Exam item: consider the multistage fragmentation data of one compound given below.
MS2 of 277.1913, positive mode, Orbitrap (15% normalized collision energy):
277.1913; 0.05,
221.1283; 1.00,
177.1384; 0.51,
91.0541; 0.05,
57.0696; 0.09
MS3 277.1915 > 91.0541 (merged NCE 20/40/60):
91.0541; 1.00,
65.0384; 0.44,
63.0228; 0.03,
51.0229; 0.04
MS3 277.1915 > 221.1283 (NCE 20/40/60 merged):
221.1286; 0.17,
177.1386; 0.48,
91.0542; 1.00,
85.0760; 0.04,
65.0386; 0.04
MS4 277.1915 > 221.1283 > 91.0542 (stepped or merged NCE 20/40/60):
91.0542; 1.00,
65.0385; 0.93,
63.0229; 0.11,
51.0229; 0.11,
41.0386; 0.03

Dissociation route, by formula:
C16H25N2O2+ -(C9H18N2O2)-> C7H7+
C16H25N2O2+ -(C4H8)-> C12H17N2O2+ -(C5H10N2O2)-> C7H7+
{"adduct": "[M+H]+", "formula": "C16H24N2O2", "smiles": "c1(CN2CCN(C(=O)OC(C)(C)C)CC2)ccccc1"}
